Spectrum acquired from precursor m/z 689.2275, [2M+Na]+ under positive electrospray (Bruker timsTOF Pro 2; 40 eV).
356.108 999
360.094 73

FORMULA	C15H18F3NO4
